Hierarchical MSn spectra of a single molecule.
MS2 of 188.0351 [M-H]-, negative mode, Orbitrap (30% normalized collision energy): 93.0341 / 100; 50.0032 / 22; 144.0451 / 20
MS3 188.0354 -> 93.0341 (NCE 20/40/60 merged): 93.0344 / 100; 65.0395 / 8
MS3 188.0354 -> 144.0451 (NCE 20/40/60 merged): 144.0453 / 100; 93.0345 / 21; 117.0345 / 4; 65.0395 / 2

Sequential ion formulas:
C10H6NO3- -(C4HNO2)-> C6H5O-
C10H6NO3- -(CO2)-> C9H6NO-
Chemical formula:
C10H7NO3
Assigned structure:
N#CC(=Cc1ccc(O)cc1)C(=O)O
Assigned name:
alpha-cyano-4-hydroxycinnamic acid
